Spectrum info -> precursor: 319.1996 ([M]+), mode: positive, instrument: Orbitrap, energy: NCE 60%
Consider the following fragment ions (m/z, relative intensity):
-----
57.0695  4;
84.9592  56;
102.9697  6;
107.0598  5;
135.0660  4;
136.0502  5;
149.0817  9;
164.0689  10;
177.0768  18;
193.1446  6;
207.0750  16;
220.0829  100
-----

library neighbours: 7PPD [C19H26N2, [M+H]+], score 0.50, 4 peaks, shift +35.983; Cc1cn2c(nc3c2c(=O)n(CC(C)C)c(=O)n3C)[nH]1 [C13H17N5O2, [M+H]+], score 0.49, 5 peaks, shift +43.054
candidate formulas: C11H26ClN9 (+0.6 ppm), C16H33NOS2 (-0.7 ppm), C11H25F4N5O (+2.0 ppm), C15H29NO6 (+2.1 ppm), C16H25N5O2 (-2.1 ppm)
formula: C16H25N5O2
groups: imidazole; pyrimidine
smiles: CC(C)CN1CCn2c1nc1c2c(=O)n(CC(C)C)c(=O)n1C
